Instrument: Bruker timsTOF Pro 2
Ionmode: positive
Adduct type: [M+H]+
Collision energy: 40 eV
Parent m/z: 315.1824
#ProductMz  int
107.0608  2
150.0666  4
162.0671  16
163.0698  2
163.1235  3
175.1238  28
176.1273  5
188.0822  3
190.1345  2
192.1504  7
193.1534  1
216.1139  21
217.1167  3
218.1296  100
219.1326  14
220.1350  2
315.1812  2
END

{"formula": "C17H22N4O2", "smiles": "O=C(NCc1ccc(N2CCCCC2)nc1)NCc1ccco1", "name": "3-[(furan-2-yl)methyl]-1-{[6-(piperidin-1-yl)pyridin-3-yl]methyl}urea"}
